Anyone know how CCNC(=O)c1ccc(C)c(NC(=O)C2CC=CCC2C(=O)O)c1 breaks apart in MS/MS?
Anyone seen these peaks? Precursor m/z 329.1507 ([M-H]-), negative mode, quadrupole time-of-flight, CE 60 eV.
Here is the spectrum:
strong (>30%): 150.0558 177.1032 106.0658
medium (5-30%): 96.0087 107.0498 132.0446 203.0826 106.0423
weak (<5%): 79.0543 149.0728 142.0655 213.1032
Collision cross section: 183.0
